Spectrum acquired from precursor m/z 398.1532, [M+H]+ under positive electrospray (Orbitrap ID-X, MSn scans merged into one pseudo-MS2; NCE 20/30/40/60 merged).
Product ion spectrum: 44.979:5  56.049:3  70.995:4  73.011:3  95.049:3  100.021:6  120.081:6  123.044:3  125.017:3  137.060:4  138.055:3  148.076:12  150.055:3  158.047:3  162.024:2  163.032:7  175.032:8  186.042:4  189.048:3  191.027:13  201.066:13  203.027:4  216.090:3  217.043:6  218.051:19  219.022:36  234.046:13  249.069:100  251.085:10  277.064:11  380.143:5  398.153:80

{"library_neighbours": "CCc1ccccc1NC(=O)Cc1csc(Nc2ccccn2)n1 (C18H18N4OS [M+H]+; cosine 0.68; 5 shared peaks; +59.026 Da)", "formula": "C21H23N3O3S", "smiles": "c1ccc(C)c(C)c1NC(=O)Cc1csc(Nc2cc(OC)ccc2OC)n1"}
